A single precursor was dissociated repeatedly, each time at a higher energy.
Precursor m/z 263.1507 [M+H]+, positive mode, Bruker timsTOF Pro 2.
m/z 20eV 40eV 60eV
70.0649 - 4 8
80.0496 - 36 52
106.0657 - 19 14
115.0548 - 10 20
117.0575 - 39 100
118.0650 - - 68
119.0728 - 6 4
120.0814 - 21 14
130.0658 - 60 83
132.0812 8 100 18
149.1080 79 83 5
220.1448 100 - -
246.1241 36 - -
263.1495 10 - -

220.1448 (C12H18N3O+) is most intense at low collision energy but is overtaken by 117.0575 (C8H7N+) at high collision energy.
{"fragments": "246.1241 C13H16N3O2+; 220.1448 C12H18N3O+; 149.1080 C9H13N2+; 132.0812 C9H10N+; 130.0658 C9H8N+; 120.0814 C8H10N+; 118.0650 C8H8N+; 117.0575 C8H7N+", "formula": "C13H18N4O2", "name": "{1-oxo-1-[2-(pyridin-3-yl)pyrrolidin-1-yl]propan-2-yl}urea", "smiles": "CC(NC(N)=O)C(=O)N1CCCC1c1cccnc1"}
